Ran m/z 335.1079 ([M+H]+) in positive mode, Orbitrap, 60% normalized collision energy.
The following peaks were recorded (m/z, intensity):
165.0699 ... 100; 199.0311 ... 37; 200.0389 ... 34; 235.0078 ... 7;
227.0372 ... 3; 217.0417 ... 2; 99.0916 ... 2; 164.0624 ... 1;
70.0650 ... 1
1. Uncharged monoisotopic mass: 334.1004
2. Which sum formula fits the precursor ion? C18H21Cl2N2+
3. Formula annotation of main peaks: 235.0078 C13H9Cl2+; 200.0389 C13H9Cl+; 199.0311 C13H8Cl+; 165.0699 C13H9+
4. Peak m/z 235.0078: C13H9Cl2+
5. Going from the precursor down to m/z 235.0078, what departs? C5H12N2
6. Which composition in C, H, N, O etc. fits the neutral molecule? C18H20Cl2N2
7. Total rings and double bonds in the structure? 9
8. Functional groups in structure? tertiary amine; benzene ring; piperazine; aryl chloride
9. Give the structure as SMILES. C1CN(C)CCN1C(c1cccc(Cl)c1)c1ccccc1Cl
